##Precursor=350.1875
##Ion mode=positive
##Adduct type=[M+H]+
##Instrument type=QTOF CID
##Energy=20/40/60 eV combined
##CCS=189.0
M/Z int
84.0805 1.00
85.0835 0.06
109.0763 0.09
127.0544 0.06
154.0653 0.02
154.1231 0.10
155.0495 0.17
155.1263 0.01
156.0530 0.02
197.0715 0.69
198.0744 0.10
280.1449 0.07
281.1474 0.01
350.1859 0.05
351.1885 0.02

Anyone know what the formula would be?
C21H23N3O2
Proposed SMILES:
CC(C)C(=O)N1CCCCC1c1nnc(-c2ccc3ccccc3c2)o1
State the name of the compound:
2-methyl-1-{2-[5-(naphthalen-2-yl)-1,3,4-oxadiazol-2-yl]piperidin-1-yl}propan-1-one
